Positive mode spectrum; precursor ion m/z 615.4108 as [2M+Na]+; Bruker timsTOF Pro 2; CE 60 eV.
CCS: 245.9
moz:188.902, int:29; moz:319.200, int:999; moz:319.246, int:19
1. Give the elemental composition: C16H28N2O3
